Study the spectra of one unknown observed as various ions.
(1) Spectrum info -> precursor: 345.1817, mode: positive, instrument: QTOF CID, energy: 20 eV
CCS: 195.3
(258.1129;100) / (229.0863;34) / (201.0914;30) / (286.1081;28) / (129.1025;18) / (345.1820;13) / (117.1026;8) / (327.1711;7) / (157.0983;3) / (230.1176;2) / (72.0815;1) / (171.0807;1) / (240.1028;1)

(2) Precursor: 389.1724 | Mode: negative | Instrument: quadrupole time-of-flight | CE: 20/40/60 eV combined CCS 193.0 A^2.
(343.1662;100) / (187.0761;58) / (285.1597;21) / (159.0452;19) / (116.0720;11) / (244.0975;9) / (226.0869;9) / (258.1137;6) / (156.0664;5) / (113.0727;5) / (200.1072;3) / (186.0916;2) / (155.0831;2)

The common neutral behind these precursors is 344.1744 from 345.1817 as [M+H]+; 344.1742 from 389.1724 as [M+HCOO]-.
Formula	C19H24N2O4
Fragments	from the [M+H]+ precursor, 286.1081 C16H16NO4+, 258.1129 C15H16NO3+, 229.0863 C14H13O3+, 201.0914 C13H13O2+, 129.1025 C6H13N2O+
Smiles	CCCNC(=O)CNC(=O)COc1ccc2oc3c(c2c1)CCCC3
